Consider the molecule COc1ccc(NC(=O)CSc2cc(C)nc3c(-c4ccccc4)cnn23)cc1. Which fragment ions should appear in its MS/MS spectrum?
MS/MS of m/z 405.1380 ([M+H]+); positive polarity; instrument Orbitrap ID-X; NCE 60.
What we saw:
- (242.0745,100.0)
- (136.0753,85.3)
- (254.0746,57.2)
- (223.1103,27.9)
- (213.0480,27.3)
- (112.0212,26.8)
- (143.0600,25.5)
- (240.0589,20.9)
- (100.0211,18.8)
- (109.0644,18.6)
- (104.0491,17.3)
- (133.0518,15.4)
- (121.0643,15.4)
- (215.0636,14.4)
- (169.0758,13.6)
- (149.0467,13.5)
